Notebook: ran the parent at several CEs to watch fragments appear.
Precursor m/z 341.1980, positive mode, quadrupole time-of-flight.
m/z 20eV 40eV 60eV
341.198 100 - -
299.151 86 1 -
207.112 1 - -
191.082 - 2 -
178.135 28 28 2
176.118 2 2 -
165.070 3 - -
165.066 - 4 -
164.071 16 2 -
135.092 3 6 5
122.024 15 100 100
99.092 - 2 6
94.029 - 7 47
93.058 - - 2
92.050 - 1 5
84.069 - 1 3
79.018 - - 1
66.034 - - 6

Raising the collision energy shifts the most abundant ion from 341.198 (C19H25N4O2+) to 122.024 (C6H4NO2+).
How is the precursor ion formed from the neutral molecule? [M+H]+
Annotate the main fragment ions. 299.151 C16H19N4O2+; 178.135 C10H16N3+; 164.071 C9H10NO2+; 122.024 C6H4NO2+; 94.029 C5H4NO+
Chemical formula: C19H24N4O2
Candidate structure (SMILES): CC(C)Oc1ccc(C(=O)N2CCN(Cc3ccccn3)CC2)cn1
